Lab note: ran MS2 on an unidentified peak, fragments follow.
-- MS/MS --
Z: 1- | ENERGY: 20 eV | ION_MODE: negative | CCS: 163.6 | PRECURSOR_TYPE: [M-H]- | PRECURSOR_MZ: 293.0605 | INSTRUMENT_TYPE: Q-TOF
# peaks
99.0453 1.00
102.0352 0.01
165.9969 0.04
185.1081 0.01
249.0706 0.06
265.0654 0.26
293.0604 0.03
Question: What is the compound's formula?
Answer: C13H14N2O4S
Question: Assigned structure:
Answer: CC1(C)CN(S(=O)(=O)c2ccccc2C#N)C1C(=O)O
